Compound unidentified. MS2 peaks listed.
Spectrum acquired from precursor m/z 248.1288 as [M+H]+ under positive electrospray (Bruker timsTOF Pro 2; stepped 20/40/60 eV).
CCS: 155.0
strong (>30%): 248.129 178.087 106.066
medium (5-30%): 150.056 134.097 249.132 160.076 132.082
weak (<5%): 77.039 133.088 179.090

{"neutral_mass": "247.1208", "formula": "C14H17NO3", "rdbe": "7", "smiles": "C(=O)(O)c1cccc2c1CCCN2C(=O)C(C)C"}
